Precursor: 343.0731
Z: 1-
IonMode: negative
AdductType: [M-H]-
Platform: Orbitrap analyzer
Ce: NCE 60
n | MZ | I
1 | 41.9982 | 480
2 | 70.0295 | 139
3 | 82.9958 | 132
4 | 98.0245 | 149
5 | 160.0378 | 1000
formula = C15H15F3N2O2S
smiles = CC(O)(CNC(=O)Nc1cccc(C(F)(F)F)c1)c1cccs1
